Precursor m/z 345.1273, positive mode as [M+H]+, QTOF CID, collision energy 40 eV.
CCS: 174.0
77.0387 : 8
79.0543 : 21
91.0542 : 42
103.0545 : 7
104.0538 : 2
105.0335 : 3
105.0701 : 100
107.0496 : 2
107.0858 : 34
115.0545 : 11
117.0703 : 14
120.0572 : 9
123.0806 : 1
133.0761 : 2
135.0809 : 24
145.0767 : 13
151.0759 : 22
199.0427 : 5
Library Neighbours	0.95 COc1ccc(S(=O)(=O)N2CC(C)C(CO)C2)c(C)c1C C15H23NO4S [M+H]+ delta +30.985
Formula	C18H20N2O3S
Rdbe	10
Smiles	c1cc(S(=O)(=O)N2CCN=C2c2ccccc2)c(C)c(C)c1OC
Name	1-(4-methoxy-2,3-dimethylbenzenesulfonyl)-2-phenyl-4,5-dihydro-1H-imidazole
